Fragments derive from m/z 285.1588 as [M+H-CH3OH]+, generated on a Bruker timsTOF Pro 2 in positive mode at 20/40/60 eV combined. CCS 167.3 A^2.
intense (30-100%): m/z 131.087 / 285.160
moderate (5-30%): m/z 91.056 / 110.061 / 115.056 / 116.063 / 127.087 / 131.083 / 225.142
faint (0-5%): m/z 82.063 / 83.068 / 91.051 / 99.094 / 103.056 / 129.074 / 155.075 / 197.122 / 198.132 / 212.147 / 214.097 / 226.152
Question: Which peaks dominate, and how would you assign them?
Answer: 131.087 C10H11+, 131.083 C5H11N2O2+, 127.087 C6H11N2O+, 116.063 C9H8+, 91.056 C7H7+
Question: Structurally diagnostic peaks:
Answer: 91.056 = benzyl/tropylium
Question: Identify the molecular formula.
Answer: C18H24N2O3
Question: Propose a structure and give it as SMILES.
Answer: COCC1(C(N)=O)CCCN1C(=O)Cc1ccc2c(c1)CCC2
